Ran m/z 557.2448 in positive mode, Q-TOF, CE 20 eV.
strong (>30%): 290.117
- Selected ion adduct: [2M+Na]+
- Give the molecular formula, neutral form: C14H18FNO3
- What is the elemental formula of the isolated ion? C28H36F2N2NaO6+
